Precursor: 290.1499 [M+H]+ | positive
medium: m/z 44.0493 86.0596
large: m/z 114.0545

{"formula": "C15H19N3O3", "smiles": "CC(=O)N(C)CC(=O)N1c2ccccc2NC(=O)CC1C", "instrument": "Orbitrap ID-X", "collision_energy": "NCE 15%"}
